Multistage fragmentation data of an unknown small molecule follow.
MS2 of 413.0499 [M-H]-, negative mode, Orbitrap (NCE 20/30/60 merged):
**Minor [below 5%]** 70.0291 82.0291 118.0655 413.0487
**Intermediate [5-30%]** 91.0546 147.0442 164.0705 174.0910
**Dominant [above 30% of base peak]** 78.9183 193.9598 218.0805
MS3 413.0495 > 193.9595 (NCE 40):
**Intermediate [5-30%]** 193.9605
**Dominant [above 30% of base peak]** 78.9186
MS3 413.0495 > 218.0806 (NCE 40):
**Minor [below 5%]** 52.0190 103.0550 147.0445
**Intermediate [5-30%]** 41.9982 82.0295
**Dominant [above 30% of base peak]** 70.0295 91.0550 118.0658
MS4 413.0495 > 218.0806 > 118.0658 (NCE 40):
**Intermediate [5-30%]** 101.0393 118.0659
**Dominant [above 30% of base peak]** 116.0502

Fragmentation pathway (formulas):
C20H18BrN2O3- -(C8H6BrN)-> C12H12NO3- -(C4H4O3)-> C8H8N-
FORMULA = C20H19BrN2O3
SMILES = O=C(CCn1ccc2c(Br)cccc21)NC(Cc1ccccc1)C(=O)O
